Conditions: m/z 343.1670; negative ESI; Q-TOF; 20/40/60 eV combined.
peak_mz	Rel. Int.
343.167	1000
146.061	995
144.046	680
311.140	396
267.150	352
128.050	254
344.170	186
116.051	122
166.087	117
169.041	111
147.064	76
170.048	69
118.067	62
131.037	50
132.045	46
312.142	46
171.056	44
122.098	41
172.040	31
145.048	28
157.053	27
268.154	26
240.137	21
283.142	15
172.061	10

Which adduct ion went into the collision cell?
[M-H]-
Formula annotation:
C19H24N2O4
What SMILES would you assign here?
COC(=O)C1(NC(=O)CC2C(=O)Nc3ccccc32)CCCCCC1
